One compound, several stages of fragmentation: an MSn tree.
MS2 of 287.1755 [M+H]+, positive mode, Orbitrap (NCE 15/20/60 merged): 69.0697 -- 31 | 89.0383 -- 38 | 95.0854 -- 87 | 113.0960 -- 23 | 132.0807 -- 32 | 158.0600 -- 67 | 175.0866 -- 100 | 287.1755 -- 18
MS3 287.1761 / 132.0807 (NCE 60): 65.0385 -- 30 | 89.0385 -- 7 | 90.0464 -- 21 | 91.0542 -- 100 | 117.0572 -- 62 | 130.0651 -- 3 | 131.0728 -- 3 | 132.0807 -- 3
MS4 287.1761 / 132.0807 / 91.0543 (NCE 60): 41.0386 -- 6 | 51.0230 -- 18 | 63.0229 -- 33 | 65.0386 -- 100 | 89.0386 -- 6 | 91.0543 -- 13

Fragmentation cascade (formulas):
C17H23N2O2+, minus C8H13NO2 gives C9H10N+, minus C2H3N gives C7H7+
Q: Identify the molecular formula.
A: C17H22N2O2
Q: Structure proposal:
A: Cn1c(C(=O)NC2CCOC(C)(C)C2)cc2ccccc21
